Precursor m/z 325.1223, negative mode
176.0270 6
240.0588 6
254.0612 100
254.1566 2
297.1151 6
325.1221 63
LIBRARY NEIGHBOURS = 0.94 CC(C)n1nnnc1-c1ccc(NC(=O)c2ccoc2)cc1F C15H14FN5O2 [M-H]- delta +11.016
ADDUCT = [M-H]-
NEUTRAL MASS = 326.1291
FORMULA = C16H15FN6O
SMILES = CC(C)n1nnnc1-c1ccc(NC(=O)c2cccnc2)cc1F
INSTRUMENT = Bruker timsTOF Pro 2
COLLISION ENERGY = 20 eV
CCS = 179.9
